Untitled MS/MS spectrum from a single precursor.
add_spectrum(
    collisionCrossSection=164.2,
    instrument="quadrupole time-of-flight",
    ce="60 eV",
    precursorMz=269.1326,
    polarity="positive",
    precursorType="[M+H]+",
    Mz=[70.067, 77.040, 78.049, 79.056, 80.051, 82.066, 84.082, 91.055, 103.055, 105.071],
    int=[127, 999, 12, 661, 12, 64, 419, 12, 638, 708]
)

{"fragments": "105.071 C8H9+, 103.055 C8H7+, 77.040 C6H5+", "diagnostic_ions": "77.040 = phenyl; 70.067 = pyrrolinium (proline/pyrrolidine immonium)", "formula": "C13H20N2O2S", "rdbe": "5", "smiles": "Cc1ccc(C)c(S(=O)(=O)NCC2CCCN2)c1"}
